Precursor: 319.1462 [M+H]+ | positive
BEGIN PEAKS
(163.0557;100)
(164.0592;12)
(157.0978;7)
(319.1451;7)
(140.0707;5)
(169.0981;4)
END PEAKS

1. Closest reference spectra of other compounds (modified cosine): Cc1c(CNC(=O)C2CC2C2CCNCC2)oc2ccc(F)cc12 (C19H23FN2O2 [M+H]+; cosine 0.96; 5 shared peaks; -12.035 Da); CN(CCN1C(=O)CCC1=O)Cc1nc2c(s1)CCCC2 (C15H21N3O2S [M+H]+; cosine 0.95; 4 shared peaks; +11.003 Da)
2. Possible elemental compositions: C17H19FN2O3 (+3.0 ppm), C17H22N2O2S (-4.0 ppm), C10H22N8S2 (-6.2 ppm), C20H18N2O2 (+6.6 ppm); 48 CHNOPSFCl formulas within 10 ppm
3. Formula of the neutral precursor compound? C17H19FN2O3
4. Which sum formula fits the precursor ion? C17H20FN2O3+
5. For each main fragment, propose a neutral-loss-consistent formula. 163.0557 C10H8FO+, 157.0978 C7H13N2O2+, 140.0707 C7H10NO2+
6. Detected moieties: amide; lactam; benzene ring; furan; aryl fluoride
7. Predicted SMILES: Cc1c(CNC(=O)C2CCN(C)C(=O)C2)oc2ccc(F)cc12
8. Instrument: Bruker timsTOF Pro 2
9. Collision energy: 20 eV
10. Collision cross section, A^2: 175.0
